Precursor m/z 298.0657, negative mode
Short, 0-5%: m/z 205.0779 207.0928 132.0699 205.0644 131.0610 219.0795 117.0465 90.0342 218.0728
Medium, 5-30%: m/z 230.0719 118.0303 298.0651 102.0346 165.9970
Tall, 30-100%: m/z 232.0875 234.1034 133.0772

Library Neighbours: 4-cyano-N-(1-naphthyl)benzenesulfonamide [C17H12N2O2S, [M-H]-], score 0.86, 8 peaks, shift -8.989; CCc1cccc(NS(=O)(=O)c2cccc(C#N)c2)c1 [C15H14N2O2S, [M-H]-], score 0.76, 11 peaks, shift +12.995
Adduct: [M-H]-
Formula: C15H13N3O2S
Fragments: 165.9970 C7H4NO2S-; 133.0772 C8H9N2-; 102.0346 C7H4N-
Smiles: N#Cc1cccc(S(=O)(=O)Nc2ccc3c(c2)CCN3)c1
Instrument: Bruker timsTOF Pro 2
Collision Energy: 40 eV
Ccs: 169.7
